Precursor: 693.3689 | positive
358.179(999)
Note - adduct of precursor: [2M+Na]+. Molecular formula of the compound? C19H26FNO3. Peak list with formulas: 358.179 C19H26FNNaO3+. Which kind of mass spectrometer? Bruker timsTOF Pro 2. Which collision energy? 40 eV. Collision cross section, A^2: 251.1.
